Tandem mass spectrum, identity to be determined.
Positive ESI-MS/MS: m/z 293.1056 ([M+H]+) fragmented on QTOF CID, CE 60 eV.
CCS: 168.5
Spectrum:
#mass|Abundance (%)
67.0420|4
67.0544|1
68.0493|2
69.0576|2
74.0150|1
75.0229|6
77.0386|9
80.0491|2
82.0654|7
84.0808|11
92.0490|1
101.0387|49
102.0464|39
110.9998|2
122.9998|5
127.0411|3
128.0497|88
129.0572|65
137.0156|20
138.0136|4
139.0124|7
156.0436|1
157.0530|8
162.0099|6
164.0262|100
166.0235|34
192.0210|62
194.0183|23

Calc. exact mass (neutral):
292.0979
Proposed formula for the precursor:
C15H18ClN2O2+
Which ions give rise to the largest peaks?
192.0210 C10H7ClNO+, 164.0262 C9H7ClN+, 162.0099 C9H5ClN+, 129.0572 C9H7N+, 128.0497 C9H6N+, 84.0808 C5H10N+, 82.0654 C5H8N+, 77.0386 C6H5+
Peak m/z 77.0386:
C6H5+
Motif-indicating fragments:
77.0386 = phenyl
Candidate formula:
C15H17ClN2O2
Does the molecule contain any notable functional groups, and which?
amide, alcohol, benzene ring, indole, pyrrolidine, aryl chloride
Structure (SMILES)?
Cc1[nH]c2ccc(Cl)cc2c1C(=O)N1CCC(C)(O)C1
